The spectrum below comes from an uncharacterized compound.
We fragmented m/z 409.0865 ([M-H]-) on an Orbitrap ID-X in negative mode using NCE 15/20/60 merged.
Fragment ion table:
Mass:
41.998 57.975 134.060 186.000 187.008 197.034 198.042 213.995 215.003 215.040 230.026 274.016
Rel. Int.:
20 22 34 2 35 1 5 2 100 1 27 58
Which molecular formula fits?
C21H18N2O5S
Give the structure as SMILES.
COc1ccc(-c2ccc(C(=O)O)o2)c(NC(=S)NC(=O)c2ccccc2C)c1
